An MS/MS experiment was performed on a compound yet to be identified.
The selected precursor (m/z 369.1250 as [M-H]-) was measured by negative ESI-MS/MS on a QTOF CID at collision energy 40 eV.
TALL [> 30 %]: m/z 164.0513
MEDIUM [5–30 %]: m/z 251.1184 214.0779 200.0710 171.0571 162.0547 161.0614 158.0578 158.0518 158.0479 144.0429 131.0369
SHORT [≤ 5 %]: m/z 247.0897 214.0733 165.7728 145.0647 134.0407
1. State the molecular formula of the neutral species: C20H19FN2O4
2. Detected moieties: carboxylic acid; amide; lactam; benzene ring; aryl fluoride
3. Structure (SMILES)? O=C(CCN1C(=O)CCc2cc(F)ccc21)NCc1cccc(C(=O)O)c1
